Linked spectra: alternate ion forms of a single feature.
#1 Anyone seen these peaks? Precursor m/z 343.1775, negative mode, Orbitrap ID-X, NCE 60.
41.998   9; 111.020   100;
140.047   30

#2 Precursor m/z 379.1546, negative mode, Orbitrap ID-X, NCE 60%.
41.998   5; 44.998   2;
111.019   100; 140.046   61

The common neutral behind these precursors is 344.1848 from 343.1775 as [M-H]-; 344.1852 from 379.1546 as [M+Cl]-.
1. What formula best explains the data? C18H24N4O3
2. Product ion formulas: from the [M-H]- precursor, 140.047 C5H6N3O2-; 111.020 C4H3N2O2-; 41.998 CNO-
3. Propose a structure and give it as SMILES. CCc1ccc(C(NC(=O)N2CC3(C2)NC(=O)NC3=O)C(C)C)cc1
